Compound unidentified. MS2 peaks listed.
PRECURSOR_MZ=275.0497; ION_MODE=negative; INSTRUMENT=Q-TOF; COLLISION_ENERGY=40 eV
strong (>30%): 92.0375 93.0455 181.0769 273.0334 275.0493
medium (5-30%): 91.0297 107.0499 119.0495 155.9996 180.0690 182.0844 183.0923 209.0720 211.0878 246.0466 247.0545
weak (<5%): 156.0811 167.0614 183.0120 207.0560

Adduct [M-H]- -> M = 275.0497 + 1.0073 = 276.0570 Da
There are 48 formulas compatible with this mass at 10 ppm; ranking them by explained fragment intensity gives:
C13H12N2O3S +0.4 ppm, 100%
C10H13FN2O4S -3.7 ppm, 74%
C6H18ClN4O2PS -2.5 ppm, 72%
C7H13N6O2PS +4.1 ppm, 70%
C13H12N2O3S was retained as the molecular formula: +0.4 ppm, RDBE 9, best fragment agreement.
Explaining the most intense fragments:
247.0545 C12H11N2O2S-, loss of carbon monoxide (CO)
246.0466 C12H10N2O2S-, loss of CHO
183.0120 C8H7O3S-, loss of C5H4N2
155.9996 C5H4N2O2S-, loss of C8H7O
119.0495 C8H7O-, loss of C5H4N2O2S
107.0499 C7H7O-, loss of C6H4N2O2S
93.0455 C5H5N2-, loss of C8H6O3S
91.0297 C5H3N2-, loss of C8H8O3S
Which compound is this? N-(pyridin-3-yl)-1,3-dihydro-2-benzofuran-5-sulfonamide, C13H12N2O3S, SMILES c12cc(S(=O)(=O)Nc3cccnc3)ccc1COC2.
Other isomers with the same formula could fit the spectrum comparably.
